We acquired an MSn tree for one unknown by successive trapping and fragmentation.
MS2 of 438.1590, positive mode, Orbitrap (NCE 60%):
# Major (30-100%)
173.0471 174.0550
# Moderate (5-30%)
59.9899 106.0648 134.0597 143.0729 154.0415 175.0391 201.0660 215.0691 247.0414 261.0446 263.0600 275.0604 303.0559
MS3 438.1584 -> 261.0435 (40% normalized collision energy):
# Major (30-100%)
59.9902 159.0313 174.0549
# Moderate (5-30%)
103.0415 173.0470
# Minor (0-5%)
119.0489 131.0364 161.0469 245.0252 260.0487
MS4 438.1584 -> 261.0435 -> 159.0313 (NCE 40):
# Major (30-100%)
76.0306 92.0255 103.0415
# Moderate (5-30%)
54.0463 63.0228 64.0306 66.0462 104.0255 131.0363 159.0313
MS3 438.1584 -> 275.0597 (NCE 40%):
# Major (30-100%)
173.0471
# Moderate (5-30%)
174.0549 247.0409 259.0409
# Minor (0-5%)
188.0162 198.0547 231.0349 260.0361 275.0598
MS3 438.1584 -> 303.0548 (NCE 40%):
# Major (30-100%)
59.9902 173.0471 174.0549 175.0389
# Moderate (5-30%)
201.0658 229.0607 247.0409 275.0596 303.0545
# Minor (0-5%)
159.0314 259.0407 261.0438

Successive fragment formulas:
C22H24N5O3S+ -(C11H15NO)-> C11H9N4O2S+
C22H24N5O3S+ -(C10H13NO)-> C12H11N4O2S+
C22H24N5O3S+ -(C9H13N)-> C13H11N4O3S+
Adduct: [M+H]+
Formula: C22H23N5O3S
Smiles: COc1cccc2cc(-c3nnc(SCC(=O)Nc4ccccc4C(C)C)n3N)oc12
